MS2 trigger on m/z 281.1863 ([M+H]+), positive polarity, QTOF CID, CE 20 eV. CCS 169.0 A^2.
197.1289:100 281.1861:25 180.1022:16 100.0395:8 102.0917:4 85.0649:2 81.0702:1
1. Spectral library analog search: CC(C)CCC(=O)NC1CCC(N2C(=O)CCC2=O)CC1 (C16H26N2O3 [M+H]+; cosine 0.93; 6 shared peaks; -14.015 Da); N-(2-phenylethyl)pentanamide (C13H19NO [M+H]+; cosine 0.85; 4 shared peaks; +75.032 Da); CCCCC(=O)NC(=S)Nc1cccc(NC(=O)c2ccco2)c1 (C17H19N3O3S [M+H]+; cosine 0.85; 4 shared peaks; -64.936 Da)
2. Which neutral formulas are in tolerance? C15H24N2O3 (+1.2 ppm), C13H26F2N2S (+2.0 ppm), C12H25FN2O4 (-2.9 ppm), C13H29O4P (-4.7 ppm); 13 CHNOPSFCl formulas within 10 ppm
3. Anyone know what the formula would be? C15H24N2O3
4. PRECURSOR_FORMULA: C15H25N2O3+
5. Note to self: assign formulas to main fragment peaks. 197.1289 C10H17N2O2+, 180.1022 C10H14NO2+, 102.0917 C5H12NO+, 100.0395 C4H6NO2+
6. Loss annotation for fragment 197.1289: C5H8O
7. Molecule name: N-[4-(2,5-dioxopyrrolidin-1-yl)cyclohexyl]pentanamide
8. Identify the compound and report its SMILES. CCCCC(=O)NC1CCC(N2C(=O)CCC2=O)CC1
